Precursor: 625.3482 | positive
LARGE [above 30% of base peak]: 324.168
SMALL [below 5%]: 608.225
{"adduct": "[2M+Na]+", "neutral_mass": "301.1790", "formula": "C17H23N3O2", "fragments": "324.168 C17H23N3NaO2+", "instrument": "Bruker timsTOF Pro 2", "collision_energy": "20 eV", "ccs": "234.4"}
